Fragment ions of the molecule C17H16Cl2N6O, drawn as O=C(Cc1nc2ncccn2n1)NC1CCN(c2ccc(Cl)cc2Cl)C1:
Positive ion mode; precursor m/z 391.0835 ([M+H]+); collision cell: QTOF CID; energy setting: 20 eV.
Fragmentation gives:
391.084:100[C17H17Cl2N6O+] 231.046:45[C10H13Cl2N2+] 214.019:9[C10H10Cl2N+] 161.046:52[C7H5N4O+]
Collision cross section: 193.3
